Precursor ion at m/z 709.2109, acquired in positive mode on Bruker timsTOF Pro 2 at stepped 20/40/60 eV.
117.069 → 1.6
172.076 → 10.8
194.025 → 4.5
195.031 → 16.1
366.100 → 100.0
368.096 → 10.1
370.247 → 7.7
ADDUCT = [2M+Na]+
FORMULA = C16H17N5O2S
PRECURSOR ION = C32H34N10NaO4S2+
RDBE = 11
SMILES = Cc1nnc(SC(C)c2ncc(-c3ccccc3)o2)n1CC(N)=O
